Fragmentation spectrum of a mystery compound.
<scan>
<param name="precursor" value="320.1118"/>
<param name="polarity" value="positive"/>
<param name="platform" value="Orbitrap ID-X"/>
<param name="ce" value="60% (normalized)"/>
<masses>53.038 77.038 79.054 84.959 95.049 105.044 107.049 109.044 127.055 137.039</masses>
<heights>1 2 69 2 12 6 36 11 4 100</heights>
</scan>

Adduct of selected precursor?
[M+H]+
What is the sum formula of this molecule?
C17H18FNO2S
Annotation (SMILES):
Cc1ccc(C(=O)N2CCSC(c3ccco3)CC2)cc1F
